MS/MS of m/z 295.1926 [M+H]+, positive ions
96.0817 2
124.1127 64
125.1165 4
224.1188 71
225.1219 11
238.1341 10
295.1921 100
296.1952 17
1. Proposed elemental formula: C18H22N4
2. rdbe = 10
3. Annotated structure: c1ccc(-c2cc(NC3CCN(C4CC4)CC3)ncn2)cc1
4. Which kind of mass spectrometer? Bruker timsTOF Pro 2
5. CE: 20 eV
6. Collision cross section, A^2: 173.4
